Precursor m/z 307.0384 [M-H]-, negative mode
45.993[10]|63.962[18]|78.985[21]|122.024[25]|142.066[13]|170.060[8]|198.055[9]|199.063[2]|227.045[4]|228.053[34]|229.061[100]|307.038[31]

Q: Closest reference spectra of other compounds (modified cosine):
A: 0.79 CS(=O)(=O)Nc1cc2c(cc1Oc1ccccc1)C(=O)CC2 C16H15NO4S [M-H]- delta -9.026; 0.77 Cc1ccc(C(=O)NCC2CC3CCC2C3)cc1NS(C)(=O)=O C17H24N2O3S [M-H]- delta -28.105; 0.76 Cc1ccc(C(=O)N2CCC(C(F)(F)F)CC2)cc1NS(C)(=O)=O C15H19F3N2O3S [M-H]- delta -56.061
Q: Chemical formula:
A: C13H12N2O5S
Q: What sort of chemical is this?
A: Diphenylethers
Q: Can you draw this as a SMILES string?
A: CS(=O)(=O)Nc1ccc([N+](=O)[O-])cc1Oc1ccccc1
Q: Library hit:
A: nimesulide
Q: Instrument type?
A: Orbitrap ID-X
Q: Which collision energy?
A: merged NCE 20/30/60
